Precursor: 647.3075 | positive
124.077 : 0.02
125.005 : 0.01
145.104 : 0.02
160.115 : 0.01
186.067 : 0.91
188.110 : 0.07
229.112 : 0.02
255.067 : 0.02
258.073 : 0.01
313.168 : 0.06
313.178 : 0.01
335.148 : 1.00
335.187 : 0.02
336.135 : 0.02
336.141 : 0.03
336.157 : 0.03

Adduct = [2M+Na]+
Formula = C17H20N4O2
Smiles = Cc1nn(-c2ccccc2)nc1C(=O)N1CCOC2CCCC21
Instrument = Bruker timsTOF Pro 2
Collision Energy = 60 eV
Ccs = 250.9
